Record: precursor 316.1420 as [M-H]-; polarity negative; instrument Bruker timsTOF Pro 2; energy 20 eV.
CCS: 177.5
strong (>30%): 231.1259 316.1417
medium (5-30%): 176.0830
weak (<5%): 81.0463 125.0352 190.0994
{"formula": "C15H19N5O3", "smiles": "Cc1cc(C(=O)NC2CCC(=O)N(C)C2c2ccnn2C)on1"}
